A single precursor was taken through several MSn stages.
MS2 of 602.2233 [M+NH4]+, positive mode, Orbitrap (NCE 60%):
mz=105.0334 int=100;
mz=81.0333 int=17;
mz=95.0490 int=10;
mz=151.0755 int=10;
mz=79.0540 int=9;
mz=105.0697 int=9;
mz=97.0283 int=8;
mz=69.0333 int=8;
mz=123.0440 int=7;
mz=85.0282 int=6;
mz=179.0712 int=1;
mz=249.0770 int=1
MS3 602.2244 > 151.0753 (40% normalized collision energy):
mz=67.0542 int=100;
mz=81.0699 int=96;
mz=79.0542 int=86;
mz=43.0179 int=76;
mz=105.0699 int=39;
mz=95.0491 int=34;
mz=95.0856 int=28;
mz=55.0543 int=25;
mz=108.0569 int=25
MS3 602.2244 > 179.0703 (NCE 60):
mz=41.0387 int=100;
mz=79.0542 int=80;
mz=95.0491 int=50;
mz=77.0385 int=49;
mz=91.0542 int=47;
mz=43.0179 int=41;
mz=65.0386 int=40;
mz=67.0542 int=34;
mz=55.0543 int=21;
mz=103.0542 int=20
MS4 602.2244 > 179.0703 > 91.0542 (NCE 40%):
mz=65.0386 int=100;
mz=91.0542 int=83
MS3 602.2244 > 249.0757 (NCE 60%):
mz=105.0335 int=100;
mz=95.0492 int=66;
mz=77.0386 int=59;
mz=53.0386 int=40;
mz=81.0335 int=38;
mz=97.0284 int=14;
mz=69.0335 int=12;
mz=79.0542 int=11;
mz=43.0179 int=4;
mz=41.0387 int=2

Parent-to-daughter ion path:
C30H36NO12+ -(C21H25NO10)-> C9H11O2+
C30H36NO12+ -(C20H25NO9)-> C10H11O3+ -(C3H4O3)-> C7H7+
C30H36NO12+ -(C17H23NO7)-> C13H13O5+
formula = C30H32O12
np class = Terpenoids / Monoterpenoids / Pinane monoterpenoids
smiles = CC12CC3(O)OC(O1)C1(COC(=O)c4ccccc4)C3CC21OC1OC(COC(=O)c2ccccc2)C(O)C(O)C1O
name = Benzoylpaeoniflorin
main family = Paeoniaceae
